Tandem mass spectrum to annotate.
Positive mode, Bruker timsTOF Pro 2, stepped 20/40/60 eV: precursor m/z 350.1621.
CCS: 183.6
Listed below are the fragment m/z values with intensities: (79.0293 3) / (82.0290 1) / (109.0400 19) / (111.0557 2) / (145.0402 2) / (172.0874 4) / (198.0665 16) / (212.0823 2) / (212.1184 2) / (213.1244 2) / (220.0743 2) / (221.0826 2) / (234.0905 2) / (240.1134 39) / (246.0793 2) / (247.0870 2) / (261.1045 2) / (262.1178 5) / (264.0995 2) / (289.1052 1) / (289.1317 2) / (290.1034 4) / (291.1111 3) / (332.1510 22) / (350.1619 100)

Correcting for [M+H]+, the parent compound comes out at 350.1621 - 1.0073 = 349.1548 Da.
Against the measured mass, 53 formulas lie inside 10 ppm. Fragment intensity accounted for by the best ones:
C17H24N3O3P -2.0 ppm, 94%
C10H21FN9O2P +2.4 ppm, 97%
C19H19N5O2 +2.7 ppm, 97%
Equal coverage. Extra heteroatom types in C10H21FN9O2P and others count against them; C19H19N5O2 stands (+2.7 ppm, RDBE 13).
Product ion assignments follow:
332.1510 C19H18N5O+, loss of water (H2O)
290.1034 C16H12N5O+, loss of C3H8O
240.1134 C14H14N3O+, loss of C5H6N2O
198.0665 C11H8N3O+, loss of C8H12N2O
172.0874 C10H10N3+, loss of C9H10N2O2
109.0400 C5H5N2O+, loss of C14H15N3O
The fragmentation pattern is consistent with COc1cncc(C(=O)Nc2ccccc2-c2ncc3n2CCCC3)n1, formula C19H19N5O2.
